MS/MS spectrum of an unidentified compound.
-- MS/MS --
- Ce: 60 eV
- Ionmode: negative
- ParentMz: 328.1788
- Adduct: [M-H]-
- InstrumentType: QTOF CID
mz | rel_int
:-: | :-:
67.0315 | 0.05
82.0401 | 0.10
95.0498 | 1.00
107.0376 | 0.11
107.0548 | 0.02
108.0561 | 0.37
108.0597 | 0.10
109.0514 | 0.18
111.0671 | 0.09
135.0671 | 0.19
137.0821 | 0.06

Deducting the [M-H]- adduct from the precursor gives 328.1788 + 1.0073 = 329.1861 Da.
26 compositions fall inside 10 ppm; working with C17H23N5O2 (+2.7 ppm; RDBE 9).
Can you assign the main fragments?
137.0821 C6H9N4-, loss of C11H13NO2
135.0671 C6H7N4-, loss of C11H15NO2
111.0671 C4H7N4-, loss of C13H15NO2
109.0514 C4H5N4-, loss of C13H17NO2
108.0597 C7H8O-, loss of C10H14N5O
108.0561 C5H6N3-, loss of C12H16N2O2
107.0376 C4H3N4-, loss of C13H19NO2
82.0401 C3H4N3-, loss of C14H18N2O2
67.0315 C3H3N2-, loss of C14H19N3O2
It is N-[2-(3-methoxy-4-methylphenyl)ethyl]-3-methyl-5H,6H,7H,8H-[1,2,4]triazolo[4,3-a]pyrazine-6-carboxamide, C17H23N5O2; SMILES string COc1cc(CCNC(=O)C2Cn3c(C)nnc3CN2)ccc1C.
